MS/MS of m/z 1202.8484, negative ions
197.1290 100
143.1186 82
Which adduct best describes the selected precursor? [M-H]-
If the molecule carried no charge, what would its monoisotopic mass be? 1203.8570
Anyone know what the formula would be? C62H113N11O12
What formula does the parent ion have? C62H112N11O12-
Q: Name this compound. Dihydrocyclosporin A
Can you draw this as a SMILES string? CCCCC(C)C(O)C1C(=O)NC(CC)C(=O)N(C)CC(=O)N(C)C(CC(C)C)C(=O)NC(C(C)C)C(=O)N(C)C(CC(C)C)C(=O)NC(C)C(=O)NC(C)C(=O)N(C)C(CC(C)C)C(=O)N(C)C(CC(C)C)C(=O)N(C)C(C(C)C)C(=O)N1C
Instrument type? Orbitrap ID-X
Energy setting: stepped or merged NCE 20/30/60
